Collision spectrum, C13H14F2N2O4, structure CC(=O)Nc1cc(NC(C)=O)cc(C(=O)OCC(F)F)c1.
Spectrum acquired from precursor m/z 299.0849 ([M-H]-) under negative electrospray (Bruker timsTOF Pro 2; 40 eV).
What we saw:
mz,intensity
105.046,4
106.053,12
132.033,4
132.045,7
133.041,17
147.057,10
148.064,100
150.044,5
153.048,4
175.051,19
190.075,21
192.054,8
195.058,4
215.064,16
241.042,4
257.075,15
Ion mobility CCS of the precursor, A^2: 171.0
